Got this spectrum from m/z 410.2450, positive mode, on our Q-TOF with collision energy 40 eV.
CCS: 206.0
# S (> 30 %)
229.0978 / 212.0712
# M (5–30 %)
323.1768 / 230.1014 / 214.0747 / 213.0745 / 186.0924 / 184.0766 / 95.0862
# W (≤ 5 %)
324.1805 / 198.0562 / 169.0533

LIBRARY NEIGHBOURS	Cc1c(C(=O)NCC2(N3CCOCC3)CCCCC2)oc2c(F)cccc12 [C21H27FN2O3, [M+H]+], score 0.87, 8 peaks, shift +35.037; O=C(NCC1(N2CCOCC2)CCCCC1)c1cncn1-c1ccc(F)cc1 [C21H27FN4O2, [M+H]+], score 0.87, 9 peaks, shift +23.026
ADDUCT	[M+H]+
FORMULA	C24H31N3O3
SMILES	COc1ccc(C(=O)NC(C)C2(N3CCOCC3)CCCC2)cc1-c1ccccn1
